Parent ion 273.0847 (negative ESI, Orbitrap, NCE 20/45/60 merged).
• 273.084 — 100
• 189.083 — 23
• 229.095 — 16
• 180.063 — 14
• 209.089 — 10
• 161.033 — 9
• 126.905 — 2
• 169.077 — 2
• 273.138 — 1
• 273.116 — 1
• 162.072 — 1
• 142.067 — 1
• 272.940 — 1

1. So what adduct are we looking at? [M-H]-
2. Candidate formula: C12H13F3N2O2
3. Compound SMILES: O=C(O)C1CCN(c2ccc(C(F)(F)F)cn2)CC1
